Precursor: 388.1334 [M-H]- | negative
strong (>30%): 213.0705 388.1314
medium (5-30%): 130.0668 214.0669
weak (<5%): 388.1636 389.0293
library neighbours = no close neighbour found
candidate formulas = C19H23N3O4S (-0.6 ppm), C10H25FN7O4PS (-0.9 ppm), C11H28ClN7O2S2 (-7.1 ppm), C22H19N3O4 (+8.0 ppm), C10H19F4N9OS (+9.6 ppm); 110 CHNOPSFCl formulas within 10 ppm
formula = C19H23N3O4S
fragments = 213.0705 C9H13N2O2S-, 130.0668 C9H8N-
smiles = CCc1nc(S(=O)(=O)N2Cc3ccccc3CC2C(=O)O)cn1CC1CC1
instrument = Bruker timsTOF Pro 2
collision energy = 20 eV
ccs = 209.8
